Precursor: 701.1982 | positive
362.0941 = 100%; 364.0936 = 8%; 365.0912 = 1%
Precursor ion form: [2M+Na]+. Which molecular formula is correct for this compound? C18H17N3O2S. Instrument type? Bruker timsTOF Pro 2. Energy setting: 40 eV. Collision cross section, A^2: 245.6.
